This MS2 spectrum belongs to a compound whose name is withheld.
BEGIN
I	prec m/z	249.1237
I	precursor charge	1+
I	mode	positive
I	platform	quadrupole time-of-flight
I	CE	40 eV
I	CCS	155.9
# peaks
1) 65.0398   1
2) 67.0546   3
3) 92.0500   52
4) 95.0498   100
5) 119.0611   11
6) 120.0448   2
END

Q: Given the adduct [M+H]+, what is the neutral mass? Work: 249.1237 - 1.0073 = 248.1164 Da.
Formula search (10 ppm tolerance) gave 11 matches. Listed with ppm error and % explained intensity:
C13H16N2O3 +1.3 ppm, 100%
C11H21O4P -5.3 ppm, 68%
C7H17N6O2P +5.5 ppm, 92%
C11H13FN6 -8.7 ppm, 100%
C13H16N2O3 and C11H13FN6 explain the fragments about equally well. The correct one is C13H16N2O3 (+1.3 ppm, RDBE 7).
Product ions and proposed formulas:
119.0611 C7H7N2+, loss of C6H10O3
95.0498 C6H7O+, loss of C7H10N2O2
92.0500 C6H6N+, loss of C7H11NO3
Which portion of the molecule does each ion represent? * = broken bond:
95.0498 *C(=O)C1CCCC1*
92.0500 *c1cccc(C)n1
The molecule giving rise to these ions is Cc1cccc(C(=O)NC2CCCC2C(=O)O)n1 (C13H16N2O3).
